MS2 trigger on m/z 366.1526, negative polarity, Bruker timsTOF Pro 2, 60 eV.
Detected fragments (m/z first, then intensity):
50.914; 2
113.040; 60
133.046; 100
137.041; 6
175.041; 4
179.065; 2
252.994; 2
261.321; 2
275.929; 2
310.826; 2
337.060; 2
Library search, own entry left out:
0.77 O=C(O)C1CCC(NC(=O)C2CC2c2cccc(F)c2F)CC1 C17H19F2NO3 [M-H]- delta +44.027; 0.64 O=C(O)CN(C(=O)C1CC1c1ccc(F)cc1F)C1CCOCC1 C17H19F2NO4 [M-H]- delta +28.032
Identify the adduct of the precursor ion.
[M+HCOO]-
Which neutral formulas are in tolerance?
C18H21F2NO2 (+1.1 ppm), C13H21F6NO (+5.2 ppm), C12H23F4NO4 (-6.0 ppm), C12H24ClN5O3 (-7.4 ppm), C15H25F2NO2S (-9.4 ppm); 29 CHNOPSFCl formulas within 10 ppm
Formula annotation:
C18H21F2NO2
Q: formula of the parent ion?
C19H22F2NO4-
Write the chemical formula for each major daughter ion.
133.046 C9H6F-; 113.040 C9H5-
Give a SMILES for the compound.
CC1(C)C(NC(=O)C2CC2c2cccc(F)c2F)C2CCOC21
